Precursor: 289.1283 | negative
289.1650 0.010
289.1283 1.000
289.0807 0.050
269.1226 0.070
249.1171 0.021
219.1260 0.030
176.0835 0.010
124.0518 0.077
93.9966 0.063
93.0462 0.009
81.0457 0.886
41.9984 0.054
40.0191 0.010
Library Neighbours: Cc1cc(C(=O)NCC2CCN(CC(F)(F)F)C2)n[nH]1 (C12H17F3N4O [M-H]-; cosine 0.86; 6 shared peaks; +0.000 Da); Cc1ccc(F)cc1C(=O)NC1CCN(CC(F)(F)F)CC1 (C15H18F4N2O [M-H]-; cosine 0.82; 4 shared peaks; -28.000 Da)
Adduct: [M-H]-
Neutral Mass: 290.1354
Candidate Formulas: C12H17F3N4O (+0.5 ppm), C14H21ClF2N2 (-1.9 ppm), C10H22N6S2 (+2.9 ppm), C9H18F4N4O2 (-3.5 ppm), C15H16F2N4 (+4.4 ppm); 9 CHNOPSFCl formulas within 5 ppm
Formula: C12H17F3N4O
Fragments: 269.1226 C12H15F2N4O-, 124.0518 C5H6N3O-, 81.0457 C4H5N2-, 41.9984 CNO-
Rdbe: 5
Smiles: Cc1ncc(C(=O)NC2CCN(CC(F)(F)F)CC2)[nH]1
Name: 2-methyl-N-[1-(2,2,2-trifluoroethyl)piperidin-4-yl]-1H-imidazole-4-carboxamide
Instrument: Orbitrap ID-X
Collision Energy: stepped or merged NCE 20/45/60
